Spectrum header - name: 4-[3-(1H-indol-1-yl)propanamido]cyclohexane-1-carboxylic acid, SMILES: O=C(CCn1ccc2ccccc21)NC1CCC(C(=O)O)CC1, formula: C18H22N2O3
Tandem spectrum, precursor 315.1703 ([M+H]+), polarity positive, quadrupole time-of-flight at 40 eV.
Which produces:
72.045: 3
77.038: 3
81.070: 12
105.034: 8
118.065: 3
126.092: 4
127.075: 2
130.066: 100
172.076: 3
Ion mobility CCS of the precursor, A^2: 183.4
